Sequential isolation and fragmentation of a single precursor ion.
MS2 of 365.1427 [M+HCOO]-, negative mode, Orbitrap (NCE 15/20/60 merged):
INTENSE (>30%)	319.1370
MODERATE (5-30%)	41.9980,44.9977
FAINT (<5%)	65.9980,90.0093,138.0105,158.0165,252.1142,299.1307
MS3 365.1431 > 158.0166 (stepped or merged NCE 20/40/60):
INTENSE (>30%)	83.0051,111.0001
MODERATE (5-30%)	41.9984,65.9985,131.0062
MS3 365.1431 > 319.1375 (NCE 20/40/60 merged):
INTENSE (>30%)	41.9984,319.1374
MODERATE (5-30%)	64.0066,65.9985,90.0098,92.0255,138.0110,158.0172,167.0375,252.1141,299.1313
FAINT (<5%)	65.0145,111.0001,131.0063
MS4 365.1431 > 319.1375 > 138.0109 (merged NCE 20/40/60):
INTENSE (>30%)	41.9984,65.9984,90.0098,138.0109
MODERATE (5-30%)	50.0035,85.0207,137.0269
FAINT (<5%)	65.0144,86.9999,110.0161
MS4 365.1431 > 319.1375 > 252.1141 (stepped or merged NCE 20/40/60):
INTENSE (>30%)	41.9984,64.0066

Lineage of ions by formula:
C17H19F2N4O3- -(C12H17NO2)-> C5H2F2N3O-
C17H19F2N4O3- -(CH2O2)-> C16H17F2N4O- -(C11H16FN)-> C5HFN3O-
C17H19F2N4O3- -(CH2O2)-> C16H17F2N4O- -(CH3F2N)-> C15H14N3O-
Q: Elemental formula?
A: C16H18F2N4O
Q: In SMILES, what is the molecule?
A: Cc1ccccc1CC1CN(C(=O)Nc2cnn(C(F)F)c2)C1
